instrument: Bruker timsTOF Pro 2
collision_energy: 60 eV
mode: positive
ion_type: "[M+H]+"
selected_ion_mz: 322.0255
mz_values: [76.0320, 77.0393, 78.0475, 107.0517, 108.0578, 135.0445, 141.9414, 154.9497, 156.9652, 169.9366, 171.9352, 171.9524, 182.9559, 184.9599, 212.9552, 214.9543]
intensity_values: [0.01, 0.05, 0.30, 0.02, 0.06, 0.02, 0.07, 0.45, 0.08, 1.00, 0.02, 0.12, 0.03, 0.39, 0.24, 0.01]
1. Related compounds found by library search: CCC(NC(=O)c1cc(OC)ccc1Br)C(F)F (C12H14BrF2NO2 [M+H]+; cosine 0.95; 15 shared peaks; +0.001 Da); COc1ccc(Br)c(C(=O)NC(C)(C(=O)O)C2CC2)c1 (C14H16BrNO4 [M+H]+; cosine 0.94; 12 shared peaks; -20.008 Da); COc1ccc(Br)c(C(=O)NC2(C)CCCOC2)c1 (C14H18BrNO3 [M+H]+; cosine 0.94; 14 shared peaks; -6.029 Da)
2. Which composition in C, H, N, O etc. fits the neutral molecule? C12H14BrF2NO2
3. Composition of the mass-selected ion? C12H15BrF2NO2+
4. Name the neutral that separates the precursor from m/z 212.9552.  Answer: C4H9F2N
5. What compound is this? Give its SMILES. COc1ccc(Br)c(C(=O)NCCC(C)(F)F)c1
